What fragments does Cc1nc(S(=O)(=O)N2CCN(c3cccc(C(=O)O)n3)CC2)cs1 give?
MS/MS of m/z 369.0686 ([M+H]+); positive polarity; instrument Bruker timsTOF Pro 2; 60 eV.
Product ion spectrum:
93.045:90[C5H5N2+] 98.006:90[C4H4NS+] 105.047:59[C3H9N2S+] 106.053:45[C6H6N2+] 119.061:90[C7H7N2+] 131.061:46[C8H7N2+] 133.076:68[C8H9N2+] 160.087:100[C9H10N3+]
